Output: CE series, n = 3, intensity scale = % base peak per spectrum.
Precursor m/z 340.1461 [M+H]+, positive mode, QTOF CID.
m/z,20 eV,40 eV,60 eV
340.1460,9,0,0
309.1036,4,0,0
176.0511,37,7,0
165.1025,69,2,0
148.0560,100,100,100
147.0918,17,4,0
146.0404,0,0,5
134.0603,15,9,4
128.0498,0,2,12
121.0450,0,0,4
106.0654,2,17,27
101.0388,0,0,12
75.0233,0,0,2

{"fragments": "176.0511 C10H7FNO+; 165.1025 C9H13N2O+; 148.0560 C9H7FN+; 147.0918 C9H11N2+; 134.0603 C8H8NO+; 128.0498 C9H6N+; 106.0654 C7H8N+; 101.0388 C8H5+", "formula": "C19H18FN3O2", "smiles": "CNC(=O)Cc1ccccc1NC(=O)Cc1c[nH]c2cc(F)ccc12"}
